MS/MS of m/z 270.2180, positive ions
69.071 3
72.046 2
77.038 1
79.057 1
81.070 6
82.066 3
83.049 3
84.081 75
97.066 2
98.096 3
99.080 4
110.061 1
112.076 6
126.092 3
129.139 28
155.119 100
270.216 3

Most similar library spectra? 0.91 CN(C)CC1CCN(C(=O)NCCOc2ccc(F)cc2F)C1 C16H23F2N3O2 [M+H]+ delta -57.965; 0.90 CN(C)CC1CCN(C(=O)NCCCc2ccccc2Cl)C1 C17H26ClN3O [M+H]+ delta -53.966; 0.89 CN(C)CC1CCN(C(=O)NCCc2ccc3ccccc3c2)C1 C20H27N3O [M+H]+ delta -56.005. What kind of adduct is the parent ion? [M+H]+. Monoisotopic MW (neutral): 269.2103. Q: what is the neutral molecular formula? C14H27N3O2. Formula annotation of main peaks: 155.119 C8H15N2O+; 129.139 C7H17N2+; 112.076 C6H10NO+; 84.081 C5H10N+; 81.070 C6H9+. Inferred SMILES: N1(C(=O)NC(C)C2CCOC2)CCC(CN(C)C)C1. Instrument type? Bruker timsTOF Pro 2. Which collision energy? 40 eV. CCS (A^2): 162.4.
